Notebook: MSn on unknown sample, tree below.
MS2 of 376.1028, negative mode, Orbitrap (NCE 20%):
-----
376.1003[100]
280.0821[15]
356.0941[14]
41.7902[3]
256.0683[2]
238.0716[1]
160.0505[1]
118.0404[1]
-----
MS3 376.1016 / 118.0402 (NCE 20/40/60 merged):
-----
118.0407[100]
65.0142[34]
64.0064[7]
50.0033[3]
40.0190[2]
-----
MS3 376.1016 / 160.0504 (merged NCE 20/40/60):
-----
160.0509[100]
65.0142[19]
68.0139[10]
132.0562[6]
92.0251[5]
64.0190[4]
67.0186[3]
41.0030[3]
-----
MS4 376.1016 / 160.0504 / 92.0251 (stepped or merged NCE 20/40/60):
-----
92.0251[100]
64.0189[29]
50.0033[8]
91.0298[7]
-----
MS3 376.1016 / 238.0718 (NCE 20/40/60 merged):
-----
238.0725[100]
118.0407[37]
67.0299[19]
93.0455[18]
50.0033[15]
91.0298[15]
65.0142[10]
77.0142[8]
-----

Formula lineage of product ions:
C17H13F3N5O2-, minus C9H6N5O2 gives C8H7F3-
C17H13F3N5O2-, minus C5H5F3O gives C12H8N5O-
ADDUCT: [M-H]-
FORMULA: C17H14F3N5O2
SMILES: O=C(Nc1cccnc1)c1cnn2c1NC(c1ccco1)CC2C(F)(F)F
